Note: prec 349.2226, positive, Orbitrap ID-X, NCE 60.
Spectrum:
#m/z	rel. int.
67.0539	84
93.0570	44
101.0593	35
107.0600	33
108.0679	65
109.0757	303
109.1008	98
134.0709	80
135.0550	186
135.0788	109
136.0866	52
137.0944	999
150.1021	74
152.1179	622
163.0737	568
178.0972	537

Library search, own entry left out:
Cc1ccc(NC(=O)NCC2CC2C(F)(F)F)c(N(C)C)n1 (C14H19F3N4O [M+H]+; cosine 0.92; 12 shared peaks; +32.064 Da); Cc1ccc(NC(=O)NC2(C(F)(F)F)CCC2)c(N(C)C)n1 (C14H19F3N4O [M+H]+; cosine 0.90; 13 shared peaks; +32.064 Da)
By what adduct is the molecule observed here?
[M+H]+
Neutral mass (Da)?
348.2161
Candidate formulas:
C18H36O2S2 (-1.0 ppm), C13H28F4N4O2 (+1.4 ppm), C11H25FN10O2 (+2.1 ppm), C18H28N4O3 (-2.3 ppm), C18H31ClF2N2 (+2.7 ppm); 11 CHNOPSFCl formulas within 5 ppm
Suggest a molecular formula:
C18H28N4O3
Present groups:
carboxylic acid, urea, pyridine
Molecular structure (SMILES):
Cc1ccc(NC(=O)NC(C)C2CC(C(=O)O)C2(C)C)c(N(C)C)n1
